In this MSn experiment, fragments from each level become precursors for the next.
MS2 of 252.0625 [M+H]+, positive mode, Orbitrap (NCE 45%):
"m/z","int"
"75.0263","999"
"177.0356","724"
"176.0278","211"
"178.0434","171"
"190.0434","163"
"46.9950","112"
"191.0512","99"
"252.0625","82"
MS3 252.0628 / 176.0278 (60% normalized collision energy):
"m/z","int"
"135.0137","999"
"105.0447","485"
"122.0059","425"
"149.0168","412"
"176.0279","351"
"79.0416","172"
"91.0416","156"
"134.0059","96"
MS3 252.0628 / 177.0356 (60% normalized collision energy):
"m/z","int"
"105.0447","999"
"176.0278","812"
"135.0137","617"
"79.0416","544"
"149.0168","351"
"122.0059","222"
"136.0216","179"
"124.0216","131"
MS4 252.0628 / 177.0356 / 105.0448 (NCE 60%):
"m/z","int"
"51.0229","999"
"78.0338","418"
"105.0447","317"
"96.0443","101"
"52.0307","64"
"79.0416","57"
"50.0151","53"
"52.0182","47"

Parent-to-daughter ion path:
C11H14N3S2+, minus C3H8S gives C8H6N3S+
C11H14N3S2+, minus C3H7S gives C8H7N3S+
- From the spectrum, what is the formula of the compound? C11H13N3S2
- Structure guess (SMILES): CSCCNc1nc(-c2cccnc2)cs1
